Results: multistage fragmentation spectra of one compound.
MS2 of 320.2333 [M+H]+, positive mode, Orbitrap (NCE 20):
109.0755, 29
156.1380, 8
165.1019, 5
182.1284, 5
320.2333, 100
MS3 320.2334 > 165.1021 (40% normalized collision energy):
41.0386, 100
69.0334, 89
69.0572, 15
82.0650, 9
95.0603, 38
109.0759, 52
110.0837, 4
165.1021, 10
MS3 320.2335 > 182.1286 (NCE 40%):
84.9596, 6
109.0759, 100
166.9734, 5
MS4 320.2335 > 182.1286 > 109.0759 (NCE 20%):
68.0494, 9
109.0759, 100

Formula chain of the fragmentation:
C18H30N3O2+ -(C9H17NO)-> C9H13N2O+
C18H30N3O2+ -(C9H14O)-> C9H16N3O+ -(C3H7NO)-> C6H9N2+
Q: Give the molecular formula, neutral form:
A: C18H29N3O2
Q: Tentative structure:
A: C(=O)(NC1CCCC12CCOCC2)C(C)Cc1c(C)n[nH]c1C
